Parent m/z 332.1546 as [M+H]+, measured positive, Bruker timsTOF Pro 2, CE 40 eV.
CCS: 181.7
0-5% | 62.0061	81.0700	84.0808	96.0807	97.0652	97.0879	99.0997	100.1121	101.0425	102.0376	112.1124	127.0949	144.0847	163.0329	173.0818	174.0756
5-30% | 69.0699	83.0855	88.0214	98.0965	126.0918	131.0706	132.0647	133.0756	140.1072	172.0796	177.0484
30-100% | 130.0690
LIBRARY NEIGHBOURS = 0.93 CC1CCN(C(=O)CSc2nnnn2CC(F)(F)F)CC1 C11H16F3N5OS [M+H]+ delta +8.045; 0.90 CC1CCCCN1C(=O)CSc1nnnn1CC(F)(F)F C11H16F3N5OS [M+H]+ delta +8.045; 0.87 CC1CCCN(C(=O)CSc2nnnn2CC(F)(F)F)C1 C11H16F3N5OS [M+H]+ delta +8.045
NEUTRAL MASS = 331.1467
CANDIDATE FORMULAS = C12H24ClF2N3O3 (-0.3 ppm), C16H21N5OS (+1.9 ppm), C14H26N3O2PS (-3.1 ppm); 42 CHNOPSFCl formulas within 10 ppm
FORMULA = C16H21N5OS
FRAGMENTS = 172.0796 C8H14NOS+, 140.1072 C8H14NO+, 130.0690 C6H12NS+, 126.0918 C7H12NO+, 98.0965 C6H12N+, 88.0214 C3H6NS+, 83.0855 C6H11+, 69.0699 C5H9+
SMILES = c1ccc(C)cc1-n1nnnc1SCC(=O)N1CCC(C)CC1
